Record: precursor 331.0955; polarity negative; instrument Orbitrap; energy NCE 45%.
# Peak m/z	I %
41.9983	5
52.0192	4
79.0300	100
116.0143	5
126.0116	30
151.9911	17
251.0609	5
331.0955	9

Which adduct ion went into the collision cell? [M-H]-. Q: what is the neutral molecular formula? C16H17ClN4O2. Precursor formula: C16H16ClN4O2-. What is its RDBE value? 10. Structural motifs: amide, benzene ring, aryl chloride. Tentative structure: N(CC(C)C)C(=O)c1ccc(NC(=O)c2ccnnc2)cc1Cl.
